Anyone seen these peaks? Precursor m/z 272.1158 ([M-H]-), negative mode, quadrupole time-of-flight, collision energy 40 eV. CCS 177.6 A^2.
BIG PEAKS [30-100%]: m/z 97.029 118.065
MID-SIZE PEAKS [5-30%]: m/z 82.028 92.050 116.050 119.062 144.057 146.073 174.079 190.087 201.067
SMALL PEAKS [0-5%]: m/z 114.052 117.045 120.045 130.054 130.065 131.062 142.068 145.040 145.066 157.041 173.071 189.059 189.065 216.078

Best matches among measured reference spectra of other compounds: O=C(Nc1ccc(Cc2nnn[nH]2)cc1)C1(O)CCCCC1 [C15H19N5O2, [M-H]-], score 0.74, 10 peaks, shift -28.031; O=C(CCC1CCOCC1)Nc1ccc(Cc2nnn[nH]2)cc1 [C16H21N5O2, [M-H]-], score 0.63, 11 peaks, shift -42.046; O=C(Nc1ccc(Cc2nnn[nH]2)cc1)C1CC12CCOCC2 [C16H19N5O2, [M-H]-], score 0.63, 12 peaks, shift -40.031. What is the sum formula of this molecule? C13H15N5O2. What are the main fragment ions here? 190.087 C11H12NO2-, 174.079 C8H8N5-, 144.057 C8H6N3-, 118.065 C8H8N-, 116.050 C8H6N-, 97.029 C5H5O2-, 92.050 C6H6N-, 82.028 C4H4NO-. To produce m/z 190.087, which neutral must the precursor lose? C2H2N4. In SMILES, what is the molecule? O=C(Nc1ccc(Cc2nnn[nH]2)cc1)C1(O)CCC1.
